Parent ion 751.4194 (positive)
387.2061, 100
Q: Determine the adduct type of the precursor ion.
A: [2M+Na]+
Q: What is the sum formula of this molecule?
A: C23H28N2O2
Q: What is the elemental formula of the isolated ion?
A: C46H56N4NaO4+
Q: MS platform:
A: Bruker timsTOF Pro 2
Q: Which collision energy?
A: 60 eV
Q: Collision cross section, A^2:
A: 275.3
